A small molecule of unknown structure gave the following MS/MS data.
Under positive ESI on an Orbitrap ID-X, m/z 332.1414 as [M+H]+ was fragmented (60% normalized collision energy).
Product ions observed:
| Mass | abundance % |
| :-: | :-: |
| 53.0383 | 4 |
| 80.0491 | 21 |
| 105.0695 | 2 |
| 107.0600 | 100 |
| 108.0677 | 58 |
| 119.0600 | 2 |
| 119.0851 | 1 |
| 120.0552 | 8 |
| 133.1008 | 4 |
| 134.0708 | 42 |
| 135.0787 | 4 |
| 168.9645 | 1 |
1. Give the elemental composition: C17H21N3O2S
2. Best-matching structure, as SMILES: Cc1cc(C)c(C)c(S(=O)(=O)N2CCc3ncncc3C2)c1C
